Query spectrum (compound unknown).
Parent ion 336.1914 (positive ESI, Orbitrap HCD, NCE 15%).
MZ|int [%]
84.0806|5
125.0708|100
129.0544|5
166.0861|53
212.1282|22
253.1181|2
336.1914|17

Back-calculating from [M+H]+, 336.1914 - 1.0073 yields a neutral mass of 335.1841 Da.
5 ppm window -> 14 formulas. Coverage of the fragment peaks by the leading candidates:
C15H27F2N3OS -0.5 ppm, 72%
C17H25N3O4 -1.1 ppm, 100%
C11H26N7O3P +1.9 ppm, 99%
C10H25N9O2S -3.2 ppm, 96%
C10H22FN9O3 +3.5 ppm, 99%
Looks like C17H25N3O4 is the answer: fragments fit, -1.1 ppm, RDBE 7.
Fragment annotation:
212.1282 C11H18NO3+, loss of C6H8N2O
166.0861 C9H12NO2+, loss of C8H14N2O2
129.0544 C6H9O3+, loss of C11H17N3O
125.0708 C6H9N2O+, loss of C11H17NO3
84.0806 C5H10N+, loss of C12H16N2O4; tetrahydropyridinium (piperidine type)
Cleavage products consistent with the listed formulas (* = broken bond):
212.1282 *C1CCN(C(=O)CCC(=O)OCC)CC1
166.0861 *C(=O)CCC(=O)N1CCC(*)CC1
129.0544 *C(=O)CCC(=O)OCC
125.0708 *Oc1cc(C)nc(C)n1
In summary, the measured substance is CCOC(=O)CCC(=O)N1CCC(Oc2cc(C)nc(C)n2)CC1, of composition C17H25N3O4.
